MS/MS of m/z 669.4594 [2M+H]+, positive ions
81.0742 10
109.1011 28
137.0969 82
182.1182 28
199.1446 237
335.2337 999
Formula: C19H30N2O3
Smiles: CC1CCC(=CC(=O)N2CCC(C3OCCC3C(N)=O)CC2)CC1
Instrument: Bruker timsTOF Pro 2
Collision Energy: stepped 20/40/60 eV
Ccs: 269.9
